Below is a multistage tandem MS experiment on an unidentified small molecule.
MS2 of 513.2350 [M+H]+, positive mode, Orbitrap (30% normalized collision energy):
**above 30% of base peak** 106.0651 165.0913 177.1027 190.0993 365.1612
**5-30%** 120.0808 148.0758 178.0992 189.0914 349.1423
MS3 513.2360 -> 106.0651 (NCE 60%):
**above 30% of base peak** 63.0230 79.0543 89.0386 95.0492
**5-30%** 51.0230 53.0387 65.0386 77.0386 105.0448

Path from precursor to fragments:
C29H32F3N2O3+ -(C22H24F3NO3)-> C7H8N+
Give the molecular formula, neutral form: C29H31F3N2O3. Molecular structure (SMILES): CNC(=O)C(c1ccccc1)N1CCc2cc(OC)c(OC)cc2C1CCc1ccc(C(F)(F)F)cc1. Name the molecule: Almorexant.
